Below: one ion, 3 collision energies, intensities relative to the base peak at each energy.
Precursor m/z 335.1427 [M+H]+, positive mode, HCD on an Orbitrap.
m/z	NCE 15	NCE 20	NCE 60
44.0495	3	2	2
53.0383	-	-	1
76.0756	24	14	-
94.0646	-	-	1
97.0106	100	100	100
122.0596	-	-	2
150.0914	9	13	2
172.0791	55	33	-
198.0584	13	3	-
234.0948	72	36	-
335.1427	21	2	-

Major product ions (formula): 198.0584 C9H12NO2S+, 172.0791 C8H14NOS+, 97.0106 C5H5S+, 76.0756 C3H10NO+. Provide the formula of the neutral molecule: C17H22N2O3S. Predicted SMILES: CCOc1ccccc1NC(=O)N(CCOC)Cc1ccsc1.
